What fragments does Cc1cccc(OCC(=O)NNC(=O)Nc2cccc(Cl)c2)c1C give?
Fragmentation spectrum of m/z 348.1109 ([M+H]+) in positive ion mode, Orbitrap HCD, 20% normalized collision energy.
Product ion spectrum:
55.0289	2	C2H3N2+
73.0393	60	C2H5N2O+
123.0803	12	C8H11O+
128.0260	8	C6H7ClN+
135.0804	5	C9H11O+
163.0756	8	C10H11O2+
177.1024	100	C10H13N2O+
195.1130	57	C10H15N2O2+
348.1122	2	C17H19ClN3O3+
